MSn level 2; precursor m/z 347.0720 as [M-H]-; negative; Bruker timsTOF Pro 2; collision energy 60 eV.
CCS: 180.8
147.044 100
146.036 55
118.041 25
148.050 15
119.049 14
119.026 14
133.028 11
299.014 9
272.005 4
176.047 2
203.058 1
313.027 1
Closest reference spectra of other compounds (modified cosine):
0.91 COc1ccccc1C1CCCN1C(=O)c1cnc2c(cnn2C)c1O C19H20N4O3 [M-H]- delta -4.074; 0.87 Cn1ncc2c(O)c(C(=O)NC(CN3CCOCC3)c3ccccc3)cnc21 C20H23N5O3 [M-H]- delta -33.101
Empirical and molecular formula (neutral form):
C16H14ClFN4O2
Give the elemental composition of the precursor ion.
C16H13ClFN4O2-
Fragment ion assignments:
299.014 C14H5ClFN4O-; 146.036 C7H4N3O-; 118.041 C6H4N3-
Which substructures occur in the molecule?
amide; benzene ring; pyridine; pyrazole; aryl fluoride; aryl chloride
SMILES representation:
CN(Cc1ccc(Cl)c(F)c1)C(=O)c1cnc2c(cnn2C)c1O
